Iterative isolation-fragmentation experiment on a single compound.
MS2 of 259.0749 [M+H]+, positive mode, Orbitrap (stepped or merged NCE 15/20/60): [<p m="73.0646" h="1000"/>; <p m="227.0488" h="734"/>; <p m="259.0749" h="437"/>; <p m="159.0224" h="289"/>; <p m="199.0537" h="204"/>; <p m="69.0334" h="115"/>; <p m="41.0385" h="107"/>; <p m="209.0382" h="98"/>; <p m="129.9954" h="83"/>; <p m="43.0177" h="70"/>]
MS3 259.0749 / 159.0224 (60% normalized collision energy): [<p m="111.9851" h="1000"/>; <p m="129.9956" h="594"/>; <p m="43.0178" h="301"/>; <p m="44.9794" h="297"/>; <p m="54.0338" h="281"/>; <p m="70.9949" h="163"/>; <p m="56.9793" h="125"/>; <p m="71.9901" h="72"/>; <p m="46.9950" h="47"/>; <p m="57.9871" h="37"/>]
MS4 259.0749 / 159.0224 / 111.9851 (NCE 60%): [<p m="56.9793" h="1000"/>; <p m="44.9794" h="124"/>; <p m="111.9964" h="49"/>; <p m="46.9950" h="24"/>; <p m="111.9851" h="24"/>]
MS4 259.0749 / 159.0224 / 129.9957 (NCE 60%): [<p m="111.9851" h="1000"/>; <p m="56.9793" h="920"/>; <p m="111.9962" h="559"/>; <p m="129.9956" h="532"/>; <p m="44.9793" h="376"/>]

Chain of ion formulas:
C10H15N2O4S+, minus C5H8O2 gives C5H7N2O2S+, minus CH5NO gives C4H2NOS+
C10H15N2O4S+, minus C5H8O2 gives C5H7N2O2S+, minus CH3N gives C4H4NO2S+
1. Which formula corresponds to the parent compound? C10H14N2O4S
2. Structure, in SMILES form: COC(C)(C)C(=O)NCc1nc(C(=O)O)cs1
